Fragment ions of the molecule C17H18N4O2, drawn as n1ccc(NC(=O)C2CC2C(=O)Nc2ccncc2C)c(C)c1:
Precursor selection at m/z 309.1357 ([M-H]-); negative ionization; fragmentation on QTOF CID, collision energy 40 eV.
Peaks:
MINOR (≤ 5 %)	133.0401 [C7H5N2O-], 130.0650, 186.0422 [C10H6N2O2-]
MODERATE (5–30 %)	157.0765 [C10H9N2-], 185.0346 [C10H5N2O2-], 131.0608 [C8H7N2-], 175.0880 [C10H11N2O-], 201.0674 [C11H9N2O2-], 158.0604 [C10H8NO-], 116.0506
MAJOR (> 30 %)	107.0616 [C6H7N2-]
CCS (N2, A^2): 180.8
